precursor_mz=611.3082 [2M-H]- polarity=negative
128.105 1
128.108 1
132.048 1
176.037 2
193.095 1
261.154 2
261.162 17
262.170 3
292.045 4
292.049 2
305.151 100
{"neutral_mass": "306.1580", "formula": "C16H22N2O4", "fragments": "305.151 C16H21N2O4-; 261.162 C15H21N2O2-", "smiles": "CCCC1CN(C(=O)NCc2ccc(C(=O)O)cc2)CCO1", "instrument": "Bruker timsTOF Pro 2", "collision_energy": "40 eV", "ccs": "253.2"}
